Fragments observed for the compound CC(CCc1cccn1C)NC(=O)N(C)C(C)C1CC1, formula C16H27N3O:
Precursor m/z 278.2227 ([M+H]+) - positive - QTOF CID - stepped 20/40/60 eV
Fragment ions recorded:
94.066; 98 = C6H8N+ / 107.074; 11 = C7H9N+ / 108.082; 12 = C7H10N+ / 120.082; 10 = C8H10N+ / 122.097; 10 = C8H12N+ / 136.113; 16 = C9H14N+ / 148.113; 11 / 153.140; 48 = C9H17N2+ / 162.129; 25 / 179.119; 100 = C10H15N2O+ / 191.119; 22 = C11H15N2O+ / 204.177; 9 / 210.161; 62 = C11H20N3O+ / 221.202; 24 / 247.182; 46 = C15H23N2O+ / 278.223; 27 = C16H28N3O+
